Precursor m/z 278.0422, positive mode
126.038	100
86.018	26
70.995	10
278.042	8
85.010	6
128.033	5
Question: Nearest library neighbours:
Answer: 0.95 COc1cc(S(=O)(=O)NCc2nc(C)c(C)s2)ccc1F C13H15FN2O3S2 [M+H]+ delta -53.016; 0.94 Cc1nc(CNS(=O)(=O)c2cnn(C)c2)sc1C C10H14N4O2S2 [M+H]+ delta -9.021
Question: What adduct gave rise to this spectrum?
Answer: [M+H]+
Question: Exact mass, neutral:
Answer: 277.0344
Question: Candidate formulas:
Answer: C12H11N3OS2 (+2.1 ppm), C9H4FN7O3 (-3.8 ppm), C11H7N3O6 (+5.2 ppm); 48 CHNOPSFCl formulas within 10 ppm
Question: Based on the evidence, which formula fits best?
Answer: C12H11N3OS2
Question: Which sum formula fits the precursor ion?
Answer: C12H12N3OS2+
Question: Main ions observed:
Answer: 126.038 C6H8NS+
Question: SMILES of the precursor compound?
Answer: n1c(Cn2cnc3sccc3c2=O)sc(C)c1C
Question: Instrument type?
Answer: Bruker timsTOF Pro 2
Question: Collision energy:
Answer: stepped 20/40/60 eV
Question: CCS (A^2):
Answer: 159.3
